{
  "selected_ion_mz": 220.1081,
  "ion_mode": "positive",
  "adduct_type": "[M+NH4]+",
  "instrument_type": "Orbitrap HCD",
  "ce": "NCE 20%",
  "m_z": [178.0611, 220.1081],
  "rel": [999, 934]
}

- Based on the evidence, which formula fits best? C11H10N2O2
- Give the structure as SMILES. Cc1nc2ccc(C(=O)O)cc2nc1C
